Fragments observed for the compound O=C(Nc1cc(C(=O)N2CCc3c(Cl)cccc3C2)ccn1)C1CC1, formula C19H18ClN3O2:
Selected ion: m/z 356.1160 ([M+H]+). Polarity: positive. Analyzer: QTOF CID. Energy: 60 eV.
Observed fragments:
m/z = 95.0607; ab = 100
m/z = 78.0344; ab = 36
m/z = 123.0557; ab = 34
m/z = 166.0421; ab = 28
m/z = 194.0369; ab = 18
m/z = 151.0311; ab = 16
m/z = 176.0261; ab = 16
m/z = 150.0667; ab = 15
m/z = 94.0528; ab = 13
m/z = 288.0904; ab = 10
m/z = 116.0621; ab = 10
m/z = 159.0682; ab = 9
m/z = 106.0295; ab = 8
m/z = 115.0542; ab = 8
m/z = 138.0664; ab = 7
m/z = 121.0398; ab = 7
Collision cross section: 192.5
